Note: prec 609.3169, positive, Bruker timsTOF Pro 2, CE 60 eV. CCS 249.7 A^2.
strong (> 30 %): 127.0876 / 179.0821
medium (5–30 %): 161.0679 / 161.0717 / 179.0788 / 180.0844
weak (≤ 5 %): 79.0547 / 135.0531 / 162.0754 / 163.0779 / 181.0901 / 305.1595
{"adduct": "[2M+H]+", "neutral_mass": "304.1535", "formula": "C15H20N4O3", "precursor_ion": "C30H41N8O6+", "groups": "amide; pyrazole", "smiles": "Cc1cc(CN(C)C(=O)c2n[nH]c3c2CC(C)OC3C)no1"}
